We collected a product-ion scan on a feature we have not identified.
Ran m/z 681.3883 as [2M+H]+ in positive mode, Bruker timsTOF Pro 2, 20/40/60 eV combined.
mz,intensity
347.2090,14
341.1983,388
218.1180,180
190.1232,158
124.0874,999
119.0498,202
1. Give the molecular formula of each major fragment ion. 341.1983 C19H25N4O2+, 124.0874 C6H10N3+, 119.0498 C8H7O+
2. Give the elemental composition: C19H24N4O2
3. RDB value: 10
4. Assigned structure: Cc1ccccc1C(=O)NC(C(=O)N1CCc2[nH]ncc2C1)C(C)C
